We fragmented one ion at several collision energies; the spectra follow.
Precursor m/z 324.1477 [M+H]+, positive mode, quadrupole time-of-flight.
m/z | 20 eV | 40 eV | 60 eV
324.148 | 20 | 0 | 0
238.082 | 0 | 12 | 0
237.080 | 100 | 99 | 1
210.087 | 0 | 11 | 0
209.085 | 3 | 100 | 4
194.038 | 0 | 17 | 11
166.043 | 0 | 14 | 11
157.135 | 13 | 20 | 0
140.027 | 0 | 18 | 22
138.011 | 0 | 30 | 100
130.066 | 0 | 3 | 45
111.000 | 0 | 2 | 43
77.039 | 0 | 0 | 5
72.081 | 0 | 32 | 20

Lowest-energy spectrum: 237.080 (C12H14ClN2O+) on top. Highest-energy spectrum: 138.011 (C7H5ClN+) on top.
- Fragment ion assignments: 237.080 C12H14ClN2O+; 209.085 C11H14ClN2+; 194.038 C10H9ClNO+; 166.043 C9H9ClN+; 157.135 C8H17N2O+; 140.027 C7H7ClN+; 138.011 C7H5ClN+; 130.066 C9H8N+
- Formula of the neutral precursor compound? C16H22ClN3O2
- Give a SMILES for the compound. CC(C)NC(=O)CN(C)C1CCN(c2ccccc2Cl)C1=O
